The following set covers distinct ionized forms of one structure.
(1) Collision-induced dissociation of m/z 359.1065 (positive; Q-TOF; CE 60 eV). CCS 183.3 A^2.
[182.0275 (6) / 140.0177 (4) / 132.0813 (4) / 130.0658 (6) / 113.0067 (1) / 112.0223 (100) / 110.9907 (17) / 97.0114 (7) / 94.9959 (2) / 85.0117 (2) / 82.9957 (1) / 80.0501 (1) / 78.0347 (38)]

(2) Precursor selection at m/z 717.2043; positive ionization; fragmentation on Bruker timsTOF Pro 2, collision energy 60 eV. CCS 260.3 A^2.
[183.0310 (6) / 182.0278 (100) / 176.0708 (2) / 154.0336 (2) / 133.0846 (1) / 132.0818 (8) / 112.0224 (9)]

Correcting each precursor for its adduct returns 358.0992 from 359.1065 as [M+H]+; 358.0985 from 717.2043 as [2M+H]+.
FORMULA: C18H18N2O4S
FRAGMENTS: from the [2M+H]+ precursor, 182.0278 C8H8NO2S+; 132.0818 C9H10N+; 112.0224 C5H6NS+
SMILES: CC(=O)NCc1ccc(C(=O)N2Cc3ccccc3CC2C(=O)O)s1
NAME: 2-[5-(acetamidomethyl)thiophene-2-carbonyl]-1,2,3,4-tetrahydroisoquinoline-3-carboxylic acid
